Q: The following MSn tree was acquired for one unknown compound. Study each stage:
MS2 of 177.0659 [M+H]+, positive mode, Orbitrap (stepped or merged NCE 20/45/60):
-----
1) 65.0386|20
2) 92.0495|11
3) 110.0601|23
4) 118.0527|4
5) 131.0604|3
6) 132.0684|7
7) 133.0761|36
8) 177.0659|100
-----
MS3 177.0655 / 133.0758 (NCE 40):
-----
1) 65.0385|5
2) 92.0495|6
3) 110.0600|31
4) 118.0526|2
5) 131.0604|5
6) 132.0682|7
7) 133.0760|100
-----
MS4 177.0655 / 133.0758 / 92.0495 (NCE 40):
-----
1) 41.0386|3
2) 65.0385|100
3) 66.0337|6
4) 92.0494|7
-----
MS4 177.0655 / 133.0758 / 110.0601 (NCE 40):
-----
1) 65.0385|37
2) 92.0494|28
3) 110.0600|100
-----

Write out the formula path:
C9H9N2O2+, minus CO2 gives C8H9N2+, minus C2H3N gives C6H6N+
What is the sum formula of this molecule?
C9H8N2O2
Canonical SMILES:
Cc1ccn2c(C(=O)O)cnc2c1
